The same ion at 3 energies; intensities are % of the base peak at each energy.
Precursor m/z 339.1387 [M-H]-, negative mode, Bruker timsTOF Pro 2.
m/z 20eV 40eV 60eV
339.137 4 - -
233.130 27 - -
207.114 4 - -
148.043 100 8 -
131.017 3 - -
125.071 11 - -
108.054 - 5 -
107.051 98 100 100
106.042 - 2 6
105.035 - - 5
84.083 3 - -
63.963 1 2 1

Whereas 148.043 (C5H10NO2S-) is the most intense fragment under gentle conditions, 107.051 (C7H7O-) prevails under harsh ones.
Annotate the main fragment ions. 233.130 C13H17N2O2-; 148.043 C5H10NO2S-; 125.071 C6H9N2O-; 107.051 C7H7O-. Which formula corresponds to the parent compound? C16H24N2O4S. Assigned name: 3-methyl-N-[2-(4-methylphenoxy)propyl]-1,1-dioxo-1lambda6-thiomorpholine-4-carboxamide. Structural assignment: Cc1ccc(OC(C)CNC(=O)N2CCS(=O)(=O)CC2C)cc1.
